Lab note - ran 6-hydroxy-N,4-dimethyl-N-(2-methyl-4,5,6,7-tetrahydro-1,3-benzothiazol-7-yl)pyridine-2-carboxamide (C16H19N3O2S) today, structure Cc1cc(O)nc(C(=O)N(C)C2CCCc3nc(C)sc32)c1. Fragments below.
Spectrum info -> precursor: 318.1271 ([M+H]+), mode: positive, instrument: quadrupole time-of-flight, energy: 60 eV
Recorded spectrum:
big peaks (over 30%): m/z 152.0537 [C8H10NS+], 111.0269 [C6H7S+], 108.0450 [C6H6NO+], 77.0389 [C6H5+]
mid-size peaks (5 to 30%): m/z 150.0385 [C8H8NS+], 138.0376 [C7H8NS+], 118.0656, 113.0231, 109.0113 [C6H5S+], 94.0661 [C6H8N+], 80.0499 [C5H6N+], 67.0546 [C5H7+]
small peaks (up to 5%): m/z 167.0653 [C8H11N2S+], 154.0475, 85.0105, 70.9954
CCS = 178.5
